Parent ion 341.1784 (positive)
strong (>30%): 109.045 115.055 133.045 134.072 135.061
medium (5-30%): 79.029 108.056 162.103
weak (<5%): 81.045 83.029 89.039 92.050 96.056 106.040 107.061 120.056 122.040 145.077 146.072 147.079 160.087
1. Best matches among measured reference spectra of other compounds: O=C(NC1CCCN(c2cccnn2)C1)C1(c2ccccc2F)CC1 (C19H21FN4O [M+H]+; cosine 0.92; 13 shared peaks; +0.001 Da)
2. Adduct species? [M+H]+
3. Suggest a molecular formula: C19H21FN4O
4. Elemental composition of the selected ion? C19H22FN4O+
5. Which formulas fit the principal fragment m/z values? 135.061 C9H8F+, 133.045 C9H6F+, 115.055 C9H7+, 109.045 C7H6F+, 108.056 C5H6N3+
6. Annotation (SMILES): O=C(NC1CCCN(c2ncccn2)C1)C1(c2ccc(F)cc2)CC1
7. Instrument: Bruker timsTOF Pro 2
8. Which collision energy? 60 eV
9. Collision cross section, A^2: 178.1
